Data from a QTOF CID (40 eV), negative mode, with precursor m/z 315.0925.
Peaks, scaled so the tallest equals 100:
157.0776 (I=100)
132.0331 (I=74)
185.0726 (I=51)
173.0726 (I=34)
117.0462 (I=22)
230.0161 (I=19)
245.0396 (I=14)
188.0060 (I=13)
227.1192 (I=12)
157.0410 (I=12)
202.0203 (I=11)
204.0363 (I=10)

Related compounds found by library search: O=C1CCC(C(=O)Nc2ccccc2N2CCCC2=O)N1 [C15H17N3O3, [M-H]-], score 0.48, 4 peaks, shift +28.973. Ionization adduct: [M-H]-. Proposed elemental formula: C15H16N4O2S. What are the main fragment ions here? 185.0726 C11H9N2O-; 173.0726 C10H9N2O-; 157.0776 C10H9N2-; 132.0331 C7H4N2O-; 117.0462 C7H5N2-. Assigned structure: CCc1nnsc1C(=O)N1CC(C)C(=O)Nc2ccccc21.
